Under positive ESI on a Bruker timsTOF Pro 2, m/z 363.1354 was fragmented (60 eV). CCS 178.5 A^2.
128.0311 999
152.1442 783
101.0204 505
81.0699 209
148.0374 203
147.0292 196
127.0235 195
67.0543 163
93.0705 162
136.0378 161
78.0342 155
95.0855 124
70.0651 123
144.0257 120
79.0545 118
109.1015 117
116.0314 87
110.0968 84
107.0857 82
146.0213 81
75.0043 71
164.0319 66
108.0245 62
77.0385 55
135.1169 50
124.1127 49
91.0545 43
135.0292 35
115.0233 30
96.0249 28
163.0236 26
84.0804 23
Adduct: [M+H]+
Neutral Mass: 362.1276
Candidate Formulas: C17H25F2O2PS (+0.1 ppm), C16H21F3N2O2S (+1.5 ppm), C26H18O2 (-7.1 ppm); 108 CHNOPSFCl formulas within 10 ppm
Formula: C16H21F3N2O2S
Fragments: 152.1442 C10H18N+; 128.0311 C6H4F2N+; 81.0699 C6H9+
Groups: sulfonamide; pyridine; piperidine; trifluoromethyl
Smiles: O=S(=O)(c1cccnc1C(F)(F)F)N1CCCC2(CCCCC2)C1
Name: 2-{[2-(trifluoromethyl)pyridin-3-yl]sulfonyl}-2-azaspiro[5.5]undecane
